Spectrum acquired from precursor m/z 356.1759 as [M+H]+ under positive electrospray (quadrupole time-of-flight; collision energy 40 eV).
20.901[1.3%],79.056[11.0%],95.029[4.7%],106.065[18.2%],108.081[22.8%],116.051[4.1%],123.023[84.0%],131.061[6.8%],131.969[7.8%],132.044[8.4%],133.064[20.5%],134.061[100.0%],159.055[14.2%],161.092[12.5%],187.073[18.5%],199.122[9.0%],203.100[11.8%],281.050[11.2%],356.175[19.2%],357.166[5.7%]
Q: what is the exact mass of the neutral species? 355.1696. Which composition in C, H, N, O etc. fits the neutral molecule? C20H22FN3O2. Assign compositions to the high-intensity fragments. 199.122 C13H15N2+; 161.092 C9H11N3+; 159.055 C9H7N2O+; 132.044 C8H6NO+; 108.081 C7H10N+; 106.065 C7H8N+; 95.029 C6H4F+. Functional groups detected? amide, benzene ring, pyridine, aryl fluoride. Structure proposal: c1c(C)cncc1C(=O)N1CCCN(C(=O)Cc2cccc(F)c2)CC1.
